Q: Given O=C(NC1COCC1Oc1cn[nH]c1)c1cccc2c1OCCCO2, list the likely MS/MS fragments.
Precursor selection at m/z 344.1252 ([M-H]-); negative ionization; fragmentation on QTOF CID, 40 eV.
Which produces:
mz,intensity
82.017,999
84.009,37
108.022,67
109.043,29
147.033,90
148.040,99
149.061,124
151.028,69
152.035,81
174.056,41
175.028,84
178.051,29
178.065,49
191.058,233
220.062,125
258.078,30
